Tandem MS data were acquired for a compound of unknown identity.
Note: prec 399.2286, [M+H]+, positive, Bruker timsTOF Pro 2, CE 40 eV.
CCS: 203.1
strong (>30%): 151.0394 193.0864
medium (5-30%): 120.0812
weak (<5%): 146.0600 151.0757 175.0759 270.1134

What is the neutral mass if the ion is [M+H]+? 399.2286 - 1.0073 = 398.2213 Da.
Note: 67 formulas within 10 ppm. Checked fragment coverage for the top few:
C16H30N8O2S +0.2 ppm, 100%
C20H31FN2O5 -0.9 ppm, 100%
C23H30N2O4 +1.9 ppm, 100%
Equal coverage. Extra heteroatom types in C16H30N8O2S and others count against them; C23H30N2O4 stands (+1.9 ppm, RDBE 10).
Fragment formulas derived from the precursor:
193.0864 C11H13O3+, loss of C12H18N2O
151.0394 C8H7O3+, loss of C15H24N2O
120.0812 C8H10N+, loss of C15H21NO4
Interpreted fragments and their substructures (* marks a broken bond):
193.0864 *C(=O)c1ccc(OC)cc1OC(C)C
151.0394 *Oc1cc(OC)ccc1C(*)=O
120.0812 *Cc1ccc(C)c(N*)c1
Best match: COc1ccc(C(=O)Nc2cc(CN3CCOCC3)ccc2C)c(OC(C)C)c1 [C23H30N2O4]
